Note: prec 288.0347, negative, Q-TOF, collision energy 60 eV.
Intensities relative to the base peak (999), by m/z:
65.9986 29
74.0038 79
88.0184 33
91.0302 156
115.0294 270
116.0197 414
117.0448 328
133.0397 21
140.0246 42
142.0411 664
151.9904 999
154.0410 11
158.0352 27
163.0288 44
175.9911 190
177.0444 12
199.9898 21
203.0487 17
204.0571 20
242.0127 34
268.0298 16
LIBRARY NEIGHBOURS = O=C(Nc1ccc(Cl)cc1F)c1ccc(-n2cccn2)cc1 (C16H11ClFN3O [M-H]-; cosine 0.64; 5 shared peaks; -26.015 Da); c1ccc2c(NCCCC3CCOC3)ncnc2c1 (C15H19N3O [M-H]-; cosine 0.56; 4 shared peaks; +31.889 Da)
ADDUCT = [M-H]-
FORMULA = C14H9ClFN3O
GROUPS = amide, benzene ring, pyridine, imidazole, aryl fluoride, aryl chloride
SMILES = O=C(Nc1cc(Cl)ccc1F)c1ccc2nccn2c1
